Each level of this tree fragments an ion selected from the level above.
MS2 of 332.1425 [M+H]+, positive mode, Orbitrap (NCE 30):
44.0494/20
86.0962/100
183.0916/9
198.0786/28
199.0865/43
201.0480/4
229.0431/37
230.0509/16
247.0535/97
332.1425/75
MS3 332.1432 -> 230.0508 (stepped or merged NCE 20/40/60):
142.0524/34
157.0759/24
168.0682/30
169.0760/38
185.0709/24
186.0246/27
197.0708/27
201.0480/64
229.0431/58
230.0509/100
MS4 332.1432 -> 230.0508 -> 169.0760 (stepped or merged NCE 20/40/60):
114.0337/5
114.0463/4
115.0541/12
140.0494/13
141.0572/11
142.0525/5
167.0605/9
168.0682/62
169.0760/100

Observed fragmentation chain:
C17H22N3O2S+ -(C5H12NO)-> C12H10N2OS+ -(CHOS)-> C11H9N2+
- Neutral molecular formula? C17H21N3O2S
- Top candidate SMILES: CCCCN1CN(c2ccc(C)cc2)c2ncccc2S1(=O)=O
- What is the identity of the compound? 2-BUTYL-4-(4-METHYLPHENYL)-3,4-DIHYDRO-2H-PYRIDO[2,3-E][1,2,4]THIADIAZINE 1,1-DIOXIDE
